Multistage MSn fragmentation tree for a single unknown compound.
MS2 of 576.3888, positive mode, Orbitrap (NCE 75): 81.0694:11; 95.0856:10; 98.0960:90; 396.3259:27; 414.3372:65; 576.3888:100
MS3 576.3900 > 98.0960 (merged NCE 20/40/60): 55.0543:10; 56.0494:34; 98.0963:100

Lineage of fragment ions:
C33H54NO7+ -(C27H42O7)-> C6H12N+
1. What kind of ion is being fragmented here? [M+H]+
2. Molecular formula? C33H53NO7
3. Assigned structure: CC1CCC2C(C)C3CCC4C(CC5C4CC(=O)C4CCC(OC6OC(CO)C(O)C(O)C6O)CC45C)C3CN2C1
4. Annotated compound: 6-oxocevan-2-yl hexopyranoside
5. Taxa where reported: Fritillaria pallidiflora, Fritillaria monantha, Fritillaria hupehensis
